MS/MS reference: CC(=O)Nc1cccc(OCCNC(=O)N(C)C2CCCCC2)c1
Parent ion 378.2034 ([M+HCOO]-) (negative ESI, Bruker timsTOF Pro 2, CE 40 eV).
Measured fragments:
150.0564 100 C8H8NO2-
219.0783 57 C11H11N2O3-
108.0456 21 C6H6NO-
149.0480 8 C8H7NO2-
134.0258 3 C7H4NO2-
Ion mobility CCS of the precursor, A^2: 192.1
